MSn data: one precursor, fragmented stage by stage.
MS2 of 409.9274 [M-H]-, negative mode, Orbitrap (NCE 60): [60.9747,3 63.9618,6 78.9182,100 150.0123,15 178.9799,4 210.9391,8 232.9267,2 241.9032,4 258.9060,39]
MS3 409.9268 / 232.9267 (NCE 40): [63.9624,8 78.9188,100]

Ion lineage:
C14H9BrN3O3S2-, minus C7H3N3OS gives C7H6BrO2S-
Formula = C14H10BrN3O3S2
Smiles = s1nc2cccc(NC(=O)CS(=O)(=O)c3ccc(Br)cc3)c2n1
